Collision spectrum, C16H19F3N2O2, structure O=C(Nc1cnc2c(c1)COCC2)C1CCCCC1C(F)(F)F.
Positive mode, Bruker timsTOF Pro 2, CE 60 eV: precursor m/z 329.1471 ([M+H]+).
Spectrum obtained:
high (30-100%): [121.0765 [C7H9N2+]]
mid (5-30%): [91.0546 [C7H7+] 93.0578 [C6H7N+] 94.0654 [C6H8N+] 104.0501 109.0451 [C7H6F+] 111.0608 [C7H8F+] 120.0682 [C7H8N2+] 122.0607 131.0670 [C7H9F2+] 151.0873 299.1378 [C15H18F3N2O+]]
CCS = 176.8
